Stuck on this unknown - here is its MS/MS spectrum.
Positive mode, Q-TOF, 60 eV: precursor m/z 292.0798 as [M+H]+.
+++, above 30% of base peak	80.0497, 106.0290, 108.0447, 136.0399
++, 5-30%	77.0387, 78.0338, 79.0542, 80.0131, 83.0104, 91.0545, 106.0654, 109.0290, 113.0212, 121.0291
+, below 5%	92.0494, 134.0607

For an [M+H]+ ion, the uncharged species has mass 292.0798 - 1.0073 = 291.0725 Da.
Candidates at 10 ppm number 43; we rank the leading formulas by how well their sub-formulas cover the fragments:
C12H12F3NO4 +2.3 ppm, 100%
C8H14N5O5P -2.5 ppm, 100%
C10H9N7O4 +3.2 ppm, 100%
C9H13N3O8 +7.8 ppm, 100%
Coverage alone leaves C12H12F3NO4 and C10H9N7O4 tied. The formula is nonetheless C12H12F3NO4 (+2.3 ppm, RDBE 6).
Diagnostic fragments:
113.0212 C3H4F3O+, loss of C9H9NO3
109.0290 C6H5O2+, loss of C6H8F3NO2
108.0447 C6H6NO+, loss of C6H7F3O3
106.0290 C6H4NO+, loss of C6H9F3O3
83.0104 C2H2F3+, loss of C10H11NO4
80.0497 C5H6N+, loss of C7H7F3O4
80.0131 C4H2NO+, loss of C8H11F3O3
78.0338 C5H4N+, loss of C7H9F3O4
77.0387 C6H5+, loss of C6H8F3NO4; phenyl
Matched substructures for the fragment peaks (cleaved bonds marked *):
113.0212 *COCC(F)(F)F
83.0104 *CC(F)(F)F
The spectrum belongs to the C12H12F3NO4 compound O=C(CCOCC(F)(F)F)Nc1ccc2c(c1)OCO2.
